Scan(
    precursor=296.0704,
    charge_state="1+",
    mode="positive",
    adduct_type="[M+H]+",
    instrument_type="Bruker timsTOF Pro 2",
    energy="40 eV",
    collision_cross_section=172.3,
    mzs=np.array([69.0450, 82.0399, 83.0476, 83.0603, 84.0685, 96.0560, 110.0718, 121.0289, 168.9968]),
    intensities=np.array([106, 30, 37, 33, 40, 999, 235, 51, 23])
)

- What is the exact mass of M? 295.0627
- Precursor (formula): C12H14N3O4S+
- Peak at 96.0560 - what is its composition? C4H6N3+
- Elemental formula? C12H13N3O4S
- SMILES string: N(c1cnn(CC)c1)S(=O)(=O)c1ccc(C(=O)O)cc1
